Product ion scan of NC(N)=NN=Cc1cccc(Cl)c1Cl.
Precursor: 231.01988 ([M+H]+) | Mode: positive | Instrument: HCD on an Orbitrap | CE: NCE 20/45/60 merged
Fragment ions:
TALL [30-100%]: 231.02025 171.97183 | MEDIUM [5-30%]: 213.99378 172.96690 43.02916 164.00118 59.04783 172.98022 | SHORT [0-5%]: 162.97139 151.01851 108.98398 85.05089 58.04002 188.99833 158.97650 154.00548 196.96710 60.05566 128.00243 145.96857
